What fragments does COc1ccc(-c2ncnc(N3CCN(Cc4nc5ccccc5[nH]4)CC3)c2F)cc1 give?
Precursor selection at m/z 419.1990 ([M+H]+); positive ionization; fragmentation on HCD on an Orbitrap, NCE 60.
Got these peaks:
Strong (>30%): 131.0600,246.1036,272.1194. Medium (5-30%): 82.0648,220.0879,231.0801,289.1459. Weak (<5%): 159.0551.
